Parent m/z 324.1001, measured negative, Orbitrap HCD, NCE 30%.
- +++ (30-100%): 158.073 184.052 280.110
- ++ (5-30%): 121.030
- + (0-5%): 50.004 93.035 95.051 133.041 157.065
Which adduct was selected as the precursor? [M-H]-
Formula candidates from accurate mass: C10H12F5N7 (-0.2 ppm), C9H17ClFN7O3 (+2.6 ppm), C17H15N3O4 (+3.4 ppm); 26 CHNOPSFCl formulas within 5 ppm
Molecular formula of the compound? C17H15N3O4
Structure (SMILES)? c1(CC(=O)Nc2cccc(-n3ccc(C(=O)O)n3)c2)ccc(C)o1
